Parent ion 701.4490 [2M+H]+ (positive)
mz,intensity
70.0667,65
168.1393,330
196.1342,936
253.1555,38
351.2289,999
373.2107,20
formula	C19H30N2O4
smiles	CC(C)(C)CC(=O)N1CCCC1C(=O)N1CCC2(CC1)CC2C(=O)O
instrument	Bruker timsTOF Pro 2
collision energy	20/40/60 eV combined
ccs	258.8
